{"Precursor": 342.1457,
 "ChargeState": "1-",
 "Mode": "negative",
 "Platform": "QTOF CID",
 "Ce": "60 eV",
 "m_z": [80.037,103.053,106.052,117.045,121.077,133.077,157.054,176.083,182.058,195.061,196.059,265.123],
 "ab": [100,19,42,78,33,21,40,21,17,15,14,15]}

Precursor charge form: [M-H]-
Which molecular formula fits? C18H21N3O4
Structure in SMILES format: COCc1cccc(C(=O)N2CCCCC2c2[nH]ncc2C(=O)O)c1
